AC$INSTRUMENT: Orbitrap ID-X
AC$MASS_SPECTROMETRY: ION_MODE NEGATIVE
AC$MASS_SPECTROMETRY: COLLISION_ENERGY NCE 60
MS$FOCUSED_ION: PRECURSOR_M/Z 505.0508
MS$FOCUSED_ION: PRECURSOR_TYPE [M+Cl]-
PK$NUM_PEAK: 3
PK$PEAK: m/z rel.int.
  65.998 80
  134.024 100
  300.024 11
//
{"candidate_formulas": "C20H12F6N4O3 (+0.1 ppm), C16H14F3N8O4P (-2.9 ppm), C28H14ClF3N2 (+3.5 ppm), C12H27N2O11PS2 (+4.3 ppm); 221 CHNOPSFCl formulas within 5 ppm", "formula": "C20H12F6N4O3", "smiles": "O=C(Nc1cnn(Cc2ccc(C(F)(F)F)cc2C(F)(F)F)c1)c1cc(-c2ccco2)on1", "name": "Ceapin-A7"}
